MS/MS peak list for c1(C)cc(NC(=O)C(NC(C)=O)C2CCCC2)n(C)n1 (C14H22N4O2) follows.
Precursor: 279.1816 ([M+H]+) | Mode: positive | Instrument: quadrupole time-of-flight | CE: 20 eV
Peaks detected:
98.0971 (5) <C6H12N+>
112.0876 (100) <C5H10N3+>
140.1075 (19) <C8H14NO+>
154.0979 (3) <C7H12N3O+>
279.1823 (19) <C14H23N4O2+>
CCS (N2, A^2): 170.5
